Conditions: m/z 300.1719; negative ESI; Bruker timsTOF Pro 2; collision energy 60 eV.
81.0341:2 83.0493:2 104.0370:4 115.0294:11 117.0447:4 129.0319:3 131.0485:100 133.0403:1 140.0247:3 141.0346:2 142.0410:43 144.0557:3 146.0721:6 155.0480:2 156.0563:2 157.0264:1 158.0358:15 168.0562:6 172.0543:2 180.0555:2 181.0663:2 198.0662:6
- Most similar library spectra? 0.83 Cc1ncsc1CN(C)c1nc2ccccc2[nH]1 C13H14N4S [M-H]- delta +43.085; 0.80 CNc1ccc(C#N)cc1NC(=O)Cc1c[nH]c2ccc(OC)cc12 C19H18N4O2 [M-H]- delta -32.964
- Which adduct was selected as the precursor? [M-H]-
- Which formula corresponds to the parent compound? C17H23N3O2
- Which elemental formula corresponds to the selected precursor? C17H22N3O2-
- Peak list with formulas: 158.0358 C8H4N3O-; 142.0410 C8H4N3-; 115.0294 C7H3N2-
- Which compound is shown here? N-[5-cyano-2-(methylamino)phenyl]-2-(cyclopentyloxy)butanamide
- Which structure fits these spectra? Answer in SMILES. CCC(OC1CCCC1)C(=O)Nc1cc(C#N)ccc1NC
